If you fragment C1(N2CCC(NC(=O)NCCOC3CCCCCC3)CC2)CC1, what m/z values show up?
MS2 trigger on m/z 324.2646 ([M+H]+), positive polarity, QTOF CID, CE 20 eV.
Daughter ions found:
> 30 %: 324.2652,167.1184
5–30 %: 228.1710,158.1543,141.1391
≤ 5 %: 124.1123
Ion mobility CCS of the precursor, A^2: 182.9
